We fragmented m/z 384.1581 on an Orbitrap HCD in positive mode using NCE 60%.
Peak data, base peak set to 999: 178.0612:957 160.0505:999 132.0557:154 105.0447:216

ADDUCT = [M+H]+
FORMULA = C20H22ClN5O
GROUPS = amide, aniline nitrogen, benzene ring, pyrrolidine, pyrazole, pyrimidine, aryl chloride
SMILES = Cc1ccc(Cl)cc1N1CCC(CNC(=O)c2c(C)nn3cccnc23)C1
